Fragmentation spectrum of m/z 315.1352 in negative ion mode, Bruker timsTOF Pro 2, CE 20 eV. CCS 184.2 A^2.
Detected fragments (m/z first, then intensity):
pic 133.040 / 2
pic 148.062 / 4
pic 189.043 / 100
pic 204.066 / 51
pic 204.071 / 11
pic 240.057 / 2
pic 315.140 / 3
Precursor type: [M-H]-
Formulas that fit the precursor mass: C17H20N2O4 (+0.5 ppm), C18H16N6 (-3.7 ppm), C15H25O5P (-4.7 ppm), C10H17FN8O3 (+5.4 ppm); 47 CHNOPSFCl formulas within 10 ppm
Which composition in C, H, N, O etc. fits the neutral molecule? C17H20N2O4
Which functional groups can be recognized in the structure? ester; amide; methoxy; benzene ring
Resolved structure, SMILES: COC(=O)C(Cc1ccccc1)NC(=O)c1cc(C(C)C)no1
